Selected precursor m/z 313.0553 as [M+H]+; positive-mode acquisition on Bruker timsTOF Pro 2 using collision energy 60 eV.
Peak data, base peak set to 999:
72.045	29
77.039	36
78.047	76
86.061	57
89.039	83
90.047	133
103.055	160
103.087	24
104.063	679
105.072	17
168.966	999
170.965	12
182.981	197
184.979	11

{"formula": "C13H17BrN2O2", "smiles": "c1cc(Br)ccc1CCC(=O)NCCC(=O)NC"}
